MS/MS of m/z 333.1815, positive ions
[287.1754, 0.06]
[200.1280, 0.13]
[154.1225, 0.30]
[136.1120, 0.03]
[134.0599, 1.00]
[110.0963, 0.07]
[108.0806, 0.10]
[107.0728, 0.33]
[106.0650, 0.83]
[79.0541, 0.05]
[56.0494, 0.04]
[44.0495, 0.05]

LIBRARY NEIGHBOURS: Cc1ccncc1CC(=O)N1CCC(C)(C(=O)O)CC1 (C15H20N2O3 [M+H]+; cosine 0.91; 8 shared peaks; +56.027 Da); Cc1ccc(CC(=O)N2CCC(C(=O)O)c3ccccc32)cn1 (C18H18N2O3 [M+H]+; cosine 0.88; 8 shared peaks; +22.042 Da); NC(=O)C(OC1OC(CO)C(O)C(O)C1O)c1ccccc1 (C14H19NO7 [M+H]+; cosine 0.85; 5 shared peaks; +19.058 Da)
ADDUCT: [M+H]+
CANDIDATE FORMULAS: C9H26FN6O4P (+1.5 ppm), C18H24N2O4 (+1.9 ppm), C19H20N6 (-2.2 ppm); 18 CHNOPSFCl formulas within 5 ppm
FORMULA: C18H24N2O4
SMILES: Cc1ccncc1CC(=O)N1CCC(C2CCC(C(=O)O)O2)CC1
INSTRUMENT: Orbitrap ID-X
COLLISION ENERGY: NCE 60%
